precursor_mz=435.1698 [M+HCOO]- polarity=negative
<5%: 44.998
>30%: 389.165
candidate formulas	C19H26N4O3S (-2.5 ppm), C10H28FN8O3PS (-2.8 ppm), C27H22N2O (-4.1 ppm); 55 CHNOPSFCl formulas within 5 ppm
formula	C19H26N4O3S
fragments	389.165 C19H25N4O3S-
neutral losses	CH2O2 (formic acid from the adduct) to 389.165
groups	amide; sulfonamide; benzene ring; piperidine; pyrazole
smiles	CCNS(=O)(=O)c1ccc(C)c(C(=O)N2CCCCC2c2ccnn2C)c1
instrument	Orbitrap ID-X
collision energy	NCE 20
